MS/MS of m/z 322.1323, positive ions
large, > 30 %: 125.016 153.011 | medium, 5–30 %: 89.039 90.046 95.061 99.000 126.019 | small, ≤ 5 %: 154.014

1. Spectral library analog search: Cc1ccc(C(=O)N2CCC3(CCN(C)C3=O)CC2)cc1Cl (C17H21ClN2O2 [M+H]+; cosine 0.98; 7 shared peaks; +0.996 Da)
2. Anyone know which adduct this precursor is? [M+H]+
3. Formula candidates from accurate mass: C16H20ClN3O2 (+1.9 ppm), C14H16FN5O3 (+4.1 ppm), C11H21Cl2N7 (+4.6 ppm), C10H22ClF2N3O4 (-5.2 ppm), C11H17F6N3O (-8.0 ppm); 45 CHNOPSFCl formulas within 10 ppm
4. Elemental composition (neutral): C16H20ClN3O2
5. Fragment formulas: 153.011 C8H6ClO+, 125.016 C7H6Cl+, 89.039 C7H5+
6. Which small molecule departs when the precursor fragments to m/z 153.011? C8H15N3O
7. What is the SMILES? Cc1ccc(C(=O)NCC(CO)Cc2cnn(C)c2)c(Cl)c1
8. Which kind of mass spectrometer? Bruker timsTOF Pro 2
9. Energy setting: 60 eV
10. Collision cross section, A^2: 178.2
